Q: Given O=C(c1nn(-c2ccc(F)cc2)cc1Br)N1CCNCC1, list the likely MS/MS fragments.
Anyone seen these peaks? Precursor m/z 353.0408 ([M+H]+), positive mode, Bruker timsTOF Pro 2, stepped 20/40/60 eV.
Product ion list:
353.0411:62[C14H15BrFN4O+] 309.9991:16[C12H10BrFN3O+] 266.9573:100[C10H5BrFN2O+] 265.9727:8[C10H6BrFN3+] 160.0443:41[C9H5FN2+] 159.0364:5[C9H4FN2+] 133.0333:7 132.0257:2 95.0299:7[C6H4F+]
CCS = 169.9
